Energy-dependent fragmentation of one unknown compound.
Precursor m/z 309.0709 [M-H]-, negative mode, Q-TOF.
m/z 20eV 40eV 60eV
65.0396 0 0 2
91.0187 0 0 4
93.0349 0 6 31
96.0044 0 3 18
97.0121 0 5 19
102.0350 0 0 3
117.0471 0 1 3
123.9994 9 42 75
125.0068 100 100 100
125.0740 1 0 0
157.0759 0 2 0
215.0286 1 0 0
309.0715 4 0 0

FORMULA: C17H14N2O2S
SMILES: N#Cc1ccc(N2CCC(Sc3ccccc3O)C2=O)cc1
NAME: 4-{3-[(2-hydroxyphenyl)sulfanyl]-2-oxopyrrolidin-1-yl}benzonitrile
